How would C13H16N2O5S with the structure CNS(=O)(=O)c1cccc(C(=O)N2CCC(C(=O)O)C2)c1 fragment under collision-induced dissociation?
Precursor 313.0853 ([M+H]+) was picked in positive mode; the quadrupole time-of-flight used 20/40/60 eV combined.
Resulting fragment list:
75.0232:13,77.0387:5,94.0653:7,98.0603:6,105.0338:9,122.0606:22,168.9959:12,170.0277:11,198.0229:100,200.0205:8,295.0752:9,313.0859:30
